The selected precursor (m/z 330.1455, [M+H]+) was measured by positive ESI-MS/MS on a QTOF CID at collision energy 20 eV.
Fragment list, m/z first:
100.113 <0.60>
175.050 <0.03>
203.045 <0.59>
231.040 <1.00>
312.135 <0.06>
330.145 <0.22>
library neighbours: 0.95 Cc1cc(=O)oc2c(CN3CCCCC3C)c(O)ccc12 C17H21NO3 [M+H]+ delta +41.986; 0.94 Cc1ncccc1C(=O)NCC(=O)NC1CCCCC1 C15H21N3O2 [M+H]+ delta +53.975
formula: C17H19N3O4
fragments: 312.135 C17H18N3O3+, 231.040 C11H7N2O4+, 203.045 C10H7N2O3+, 100.113 C6H14N+
smiles: O=C(O)c1nn(CC(=O)N2CCCCCC2)c(=O)c2ccccc12
